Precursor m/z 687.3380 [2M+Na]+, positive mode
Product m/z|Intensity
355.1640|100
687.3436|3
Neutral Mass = 332.1736
Formula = C18H24N2O4
Precursor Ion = C36H48N4NaO8+
Instrument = Bruker timsTOF Pro 2
Collision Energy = 20 eV
Ccs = 251.7
